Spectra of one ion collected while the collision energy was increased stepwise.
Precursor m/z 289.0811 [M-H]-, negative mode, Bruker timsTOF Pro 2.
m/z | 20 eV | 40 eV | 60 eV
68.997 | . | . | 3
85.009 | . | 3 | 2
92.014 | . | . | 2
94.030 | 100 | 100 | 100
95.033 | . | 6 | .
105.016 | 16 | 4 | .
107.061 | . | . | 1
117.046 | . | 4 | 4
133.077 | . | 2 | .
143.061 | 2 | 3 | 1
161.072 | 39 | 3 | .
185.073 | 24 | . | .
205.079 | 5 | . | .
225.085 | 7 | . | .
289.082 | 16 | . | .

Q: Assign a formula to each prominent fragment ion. 161.072 C9H9N2O-; 105.016 C4H3F2O-; 94.030 C5H4NO-
Anyone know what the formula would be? C12H13F3N2O3
Structure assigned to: 2-[2-(2,2,2-trifluoroethyl)morpholin-4-yl]pyridine-3-carboxylic acid
Structure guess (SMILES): O=C(O)c1cccnc1N1CCOC(CC(F)(F)F)C1
